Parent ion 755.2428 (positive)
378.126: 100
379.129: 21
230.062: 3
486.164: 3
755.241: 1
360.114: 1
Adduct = [2M+H]+
Neutral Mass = 377.1176
Formula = C21H16FN3O3
Smiles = O=C1NCc2ccc(NC(=O)c3cccnc3OCc3ccccc3F)cc21
Instrument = Bruker timsTOF Pro 2
Collision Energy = 20 eV
Ccs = 264.3
